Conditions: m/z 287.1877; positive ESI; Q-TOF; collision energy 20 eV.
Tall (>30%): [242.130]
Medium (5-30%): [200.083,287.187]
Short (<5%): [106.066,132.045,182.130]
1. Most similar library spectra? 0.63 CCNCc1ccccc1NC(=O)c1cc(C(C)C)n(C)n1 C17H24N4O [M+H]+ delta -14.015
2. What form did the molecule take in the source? [M+H]+
3. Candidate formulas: C15H27ClN2O (-2.7 ppm), C8H24ClFN8 (+2.7 ppm), C16H22N4O (+3.7 ppm), C13H26N4OS (-8.1 ppm), C15H26O5 (+8.4 ppm); 11 CHNOPSFCl formulas within 10 ppm
4. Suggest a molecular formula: C16H22N4O
5. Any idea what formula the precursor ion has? C16H23N4O+
6. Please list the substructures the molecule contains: amide, tertiary amine, benzene ring, pyrazole
7. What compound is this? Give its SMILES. CC(C)n1ccc(C(=O)Nc2ccccc2CN(C)C)n1
